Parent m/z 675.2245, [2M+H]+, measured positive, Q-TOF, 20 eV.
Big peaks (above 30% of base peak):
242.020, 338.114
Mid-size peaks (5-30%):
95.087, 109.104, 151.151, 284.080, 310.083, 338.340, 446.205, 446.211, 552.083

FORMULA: C13H18F3N3O2S
SMILES: S(=O)(=O)(c1cn(C)nc1C(F)(F)F)N1CC(C)(C)C1C1CC1
